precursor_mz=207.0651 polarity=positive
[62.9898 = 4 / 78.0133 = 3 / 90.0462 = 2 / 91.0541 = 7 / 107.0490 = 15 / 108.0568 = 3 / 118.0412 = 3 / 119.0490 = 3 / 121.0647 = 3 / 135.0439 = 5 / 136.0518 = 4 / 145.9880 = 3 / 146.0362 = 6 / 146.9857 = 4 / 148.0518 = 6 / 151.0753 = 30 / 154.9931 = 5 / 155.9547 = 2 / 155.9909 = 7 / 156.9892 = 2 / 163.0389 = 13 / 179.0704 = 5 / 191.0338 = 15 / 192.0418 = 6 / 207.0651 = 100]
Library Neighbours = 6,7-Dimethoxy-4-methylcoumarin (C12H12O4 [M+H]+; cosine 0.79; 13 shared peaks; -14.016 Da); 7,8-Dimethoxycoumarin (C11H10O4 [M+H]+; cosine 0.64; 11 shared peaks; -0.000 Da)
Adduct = [M+H]+
Candidate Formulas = C11H10O4 (-0.4 ppm), C9H12F2OS (+0.6 ppm), C6H11ClN4O2 (+3.7 ppm), C5H11N4O3P (+4.6 ppm)
Formula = C11H10O4
Precursor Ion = C11H11O4+
Fragments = 192.0418 C10H8O4+, 191.0338 C10H7O4+, 163.0389 C9H7O3+, 148.0518 C9H8O2+, 146.0362 C9H6O2+
Neutral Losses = CH3 (a methyl radical) to 192.0418
Class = Phenylpropanoids and polyketides > Coumarins and derivatives
Np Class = Shikimates and Phenylpropanoids > Coumarins > Simple coumarins
Smiles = c12cc(OC)c(OC)cc1ccc(=O)o2
Name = Scoparone
Reported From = Artemisia capillaris, Artemisia scoparia, Zanthoxylum nitidum and 73 more
Instrument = Orbitrap ID-X
Collision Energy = NCE 20/45/60 merged
